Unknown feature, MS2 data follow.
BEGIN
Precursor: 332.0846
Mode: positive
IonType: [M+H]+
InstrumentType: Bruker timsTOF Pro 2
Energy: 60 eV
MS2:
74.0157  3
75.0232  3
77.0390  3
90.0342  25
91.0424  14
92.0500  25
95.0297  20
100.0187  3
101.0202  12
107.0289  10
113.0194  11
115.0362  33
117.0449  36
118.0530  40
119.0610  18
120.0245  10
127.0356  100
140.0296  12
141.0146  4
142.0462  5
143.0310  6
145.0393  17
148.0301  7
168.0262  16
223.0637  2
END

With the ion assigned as [M+H]+, the free molecule has mass 332.0846 - 1.0073 = 331.0773.
Of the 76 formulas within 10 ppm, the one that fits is C16H11F2N3O3 (+1.4 ppm, RDBE 12).
Interpretation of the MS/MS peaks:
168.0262 C8H4F2NO+, loss of C8H8N2O2
145.0393 C8H5N2O+, loss of C8H7F2NO2
127.0356 C7H5F2+, loss of C9H7N3O3
118.0530 C7H6N2+, loss of C9H6F2NO3
117.0449 C7H5N2+, loss of C9H7F2NO3
115.0362 C6H5F2+, loss of C10H7N3O3
95.0297 C6H4F+, loss of C10H8FN3O3
Interpreted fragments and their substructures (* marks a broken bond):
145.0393 *C(=O)c1ccc2[nH]ncc2c1
127.0356 *C(*)c1cc(F)ccc1F
118.0530 *c1ccc2[nH]ncc2c1
117.0449 *c1ccc2[nH]ncc2c1
Output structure O=C(NC(C(=O)O)c1cc(F)ccc1F)c1ccc2[nH]ncc2c1, formula C16H11F2N3O3.
